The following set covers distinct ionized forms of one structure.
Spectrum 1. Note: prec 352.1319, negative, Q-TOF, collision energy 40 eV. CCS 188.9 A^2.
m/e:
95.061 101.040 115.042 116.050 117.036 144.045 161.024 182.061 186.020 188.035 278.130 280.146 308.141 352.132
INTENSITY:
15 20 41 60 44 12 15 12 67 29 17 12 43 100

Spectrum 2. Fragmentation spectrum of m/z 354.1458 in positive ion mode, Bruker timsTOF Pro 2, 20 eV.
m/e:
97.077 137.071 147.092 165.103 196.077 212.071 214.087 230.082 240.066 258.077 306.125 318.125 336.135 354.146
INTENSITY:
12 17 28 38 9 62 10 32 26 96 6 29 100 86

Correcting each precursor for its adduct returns 353.1392 from 352.1319 as [M-H]-, 353.1385 from 354.1458 as [M+H]+.
formula	C19H19N3O4
fragments	from the [M-H]- precursor, 308.141 C18H18N3O2-, 186.020 C10H4NO3-, 117.036 C8H5O-, 116.050 C8H6N-, 115.042 C8H5N-
smiles	Cc1nn(C)cc1C1OCCC1NC(=O)c1coc(=O)c2ccccc12
